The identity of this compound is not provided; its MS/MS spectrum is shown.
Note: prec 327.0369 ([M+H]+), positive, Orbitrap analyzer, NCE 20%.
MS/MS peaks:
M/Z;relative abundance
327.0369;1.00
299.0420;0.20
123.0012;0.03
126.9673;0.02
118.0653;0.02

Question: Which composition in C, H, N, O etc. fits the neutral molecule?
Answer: C15H10N4OS2
Question: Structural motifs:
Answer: benzene ring; thiophene
Question: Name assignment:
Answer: 3-(4-methylphenyl)-7-(2-thienyl)-4H-[1,3,4]thiadiazolo[2,3-c][1,2,4]triazin-4-one
Question: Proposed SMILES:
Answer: Cc1ccc(-c2nnc3sc(-c4cccs4)nn3c2=O)cc1
